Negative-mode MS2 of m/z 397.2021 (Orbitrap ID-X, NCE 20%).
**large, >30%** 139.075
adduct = [M-H]-
formula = C24H30O5
groups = ketone; alcohol; methoxy; benzene ring
smiles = CC1(C)CC(=O)C2C(c3ccccc3OC)C3=C(CC(C)(C)CC3=O)OC2(O)C1
